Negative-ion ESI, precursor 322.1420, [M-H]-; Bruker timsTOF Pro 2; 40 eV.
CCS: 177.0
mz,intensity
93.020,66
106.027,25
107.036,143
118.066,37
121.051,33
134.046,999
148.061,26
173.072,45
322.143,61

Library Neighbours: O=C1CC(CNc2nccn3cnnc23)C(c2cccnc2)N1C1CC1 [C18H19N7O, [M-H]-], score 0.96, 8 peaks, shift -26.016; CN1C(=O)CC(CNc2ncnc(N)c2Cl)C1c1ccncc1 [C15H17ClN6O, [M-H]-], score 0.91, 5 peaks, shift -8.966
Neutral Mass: 323.1495
Candidate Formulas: C16H17N7O (-0.6 ppm), C13H26NO6P (-1.5 ppm), C14H22N5O2P (-5.7 ppm), C10H21F4N3O4 (+7.6 ppm); 35 CHNOPSFCl formulas within 10 ppm
Formula: C16H17N7O
Smiles: CN1C(=O)CC(CNc2nccn3cnnc23)C1c1cccnc1
